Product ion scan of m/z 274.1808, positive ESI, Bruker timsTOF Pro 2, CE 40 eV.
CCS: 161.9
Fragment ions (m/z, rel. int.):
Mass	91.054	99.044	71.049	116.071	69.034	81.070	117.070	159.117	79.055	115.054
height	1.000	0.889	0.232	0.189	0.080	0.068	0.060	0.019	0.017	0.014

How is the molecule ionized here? [M+H]+
Give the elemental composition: C17H23NO2
Putative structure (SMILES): O=C(NC1(Cc2ccccc2)CCCC1)C1CCOC1
